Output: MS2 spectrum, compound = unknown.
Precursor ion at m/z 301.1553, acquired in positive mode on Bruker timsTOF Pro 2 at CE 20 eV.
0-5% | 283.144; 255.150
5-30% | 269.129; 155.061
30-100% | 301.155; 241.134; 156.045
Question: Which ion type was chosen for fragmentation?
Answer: [M+H]+
Question: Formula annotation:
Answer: C17H20N2O3
Question: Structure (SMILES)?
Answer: COC(=O)C(NC(=O)c1cccc2cccnc12)C(C)(C)C
